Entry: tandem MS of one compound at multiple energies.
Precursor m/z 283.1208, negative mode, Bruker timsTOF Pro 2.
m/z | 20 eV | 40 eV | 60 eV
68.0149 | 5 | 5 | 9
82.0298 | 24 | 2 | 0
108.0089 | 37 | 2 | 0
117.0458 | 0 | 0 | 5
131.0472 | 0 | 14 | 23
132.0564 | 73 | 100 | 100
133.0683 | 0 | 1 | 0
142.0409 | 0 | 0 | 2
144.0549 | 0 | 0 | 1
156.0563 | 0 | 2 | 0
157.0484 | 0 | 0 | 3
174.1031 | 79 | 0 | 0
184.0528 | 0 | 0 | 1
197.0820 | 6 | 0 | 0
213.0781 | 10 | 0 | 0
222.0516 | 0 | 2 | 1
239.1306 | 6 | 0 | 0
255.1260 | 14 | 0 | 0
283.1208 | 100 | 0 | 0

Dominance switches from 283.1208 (C15H15N4O2-) to 132.0564 (C7H6N3-) across the collision energy range.
ADDUCT: [M-H]-
FRAGMENTS: 255.1260 C14H15N4O-; 174.1031 C10H12N3-; 132.0564 C7H6N3-; 131.0472 C7H5N3-; 108.0089 C5H2NO2-; 82.0298 C4H4NO-
FORMULA: C15H16N4O2
SMILES: CC(C)n1c(NC(=O)Cc2ccon2)nc2ccccc21
